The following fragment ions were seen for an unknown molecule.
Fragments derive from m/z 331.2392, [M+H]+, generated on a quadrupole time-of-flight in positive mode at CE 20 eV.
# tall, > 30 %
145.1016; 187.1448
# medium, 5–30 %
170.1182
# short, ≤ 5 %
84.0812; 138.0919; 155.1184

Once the [M+H]+ adduct is accounted for, M = 331.2392 - 1.0073 = 330.2319 Da.
The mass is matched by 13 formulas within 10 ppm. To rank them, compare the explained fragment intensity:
C20H30N2O2 +3.6 ppm, 100%
C17H31FN2O3 +0.2 ppm, 60%
C17H34N2O2S -6.6 ppm, 60%
C13H27FN8O +8.3 ppm, 60%
The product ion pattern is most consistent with C20H30N2O2 (mass error +3.6 ppm, RDBE 7).
With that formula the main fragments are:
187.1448 C9H19N2O2+, loss of C11H12
170.1182 C9H16NO2+, loss of C11H15N
155.1184 C8H15N2O+, loss of C12H16O
145.1016 C11H13+, loss of C9H18N2O2
Structural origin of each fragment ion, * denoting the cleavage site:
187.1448 *NC1CCN(C(=O)CCOC)CC1
170.1182 *C1CCN(C(=O)CCOC)CC1
155.1184 *CCC(=O)N1CCC(N*)CC1
145.1016 *C1c2cc(C)ccc2CC1C
The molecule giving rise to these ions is COCCC(=O)N1CCC(NC2c3cc(C)ccc3CC2C)CC1 (C20H30N2O2).
